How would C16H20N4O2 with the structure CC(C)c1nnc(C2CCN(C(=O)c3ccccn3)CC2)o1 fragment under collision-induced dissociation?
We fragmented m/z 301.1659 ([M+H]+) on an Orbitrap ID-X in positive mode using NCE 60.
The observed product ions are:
<pre>
(96.044 100) C5H6NO+
(78.033 14) C5H4N+
(124.039 14)
(82.065 6) C5H8N+
(106.028 2) C6H4NO+
</pre>
